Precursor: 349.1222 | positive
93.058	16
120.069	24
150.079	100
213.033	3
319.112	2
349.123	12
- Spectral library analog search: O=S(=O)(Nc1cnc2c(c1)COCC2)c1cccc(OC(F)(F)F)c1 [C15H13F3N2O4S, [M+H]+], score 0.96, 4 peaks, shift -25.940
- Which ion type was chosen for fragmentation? [M+H]+
- Elemental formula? C17H20N2O4S
- Any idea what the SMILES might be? COc1c(C)cc(S(=O)(=O)Nc2cnc3c(c2)COCC3)cc1C
- Which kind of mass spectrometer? Bruker timsTOF Pro 2
- Collision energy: 40 eV
- CCS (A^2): 187.5
